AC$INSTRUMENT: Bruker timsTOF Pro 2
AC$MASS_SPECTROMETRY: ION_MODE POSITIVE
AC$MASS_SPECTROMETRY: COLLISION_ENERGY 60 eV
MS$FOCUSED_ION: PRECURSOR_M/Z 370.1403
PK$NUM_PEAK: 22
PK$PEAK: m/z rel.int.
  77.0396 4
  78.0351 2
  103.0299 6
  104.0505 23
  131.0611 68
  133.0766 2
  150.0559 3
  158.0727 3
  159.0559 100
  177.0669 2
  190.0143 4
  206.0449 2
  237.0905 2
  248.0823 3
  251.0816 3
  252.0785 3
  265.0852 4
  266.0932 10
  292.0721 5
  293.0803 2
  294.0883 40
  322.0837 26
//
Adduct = [M+H]+
Formula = C19H19N3O5
Smiles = COC(=O)c1cc(OC)c(OC)cc1NC(=O)c1cn2c(C)cccc2n1
Name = methyl 4,5-dimethoxy-2-{5-methylimidazo[1,2-a]pyridine-2-amido}benzoate
